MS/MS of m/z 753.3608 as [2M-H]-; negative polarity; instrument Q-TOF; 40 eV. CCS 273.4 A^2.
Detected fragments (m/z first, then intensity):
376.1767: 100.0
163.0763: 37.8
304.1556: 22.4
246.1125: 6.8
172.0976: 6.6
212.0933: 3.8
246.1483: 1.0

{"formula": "C20H27NO6", "smiles": "c1ccc2c(c1OCC(=O)N(CCC(=O)O)C1CCOCC1)OC(C)(C)C2", "name": "3-{2-[(2,2-dimethyl-2,3-dihydro-1-benzofuran-7-yl)oxy]-N-(oxan-4-yl)acetamido}propanoic acid"}
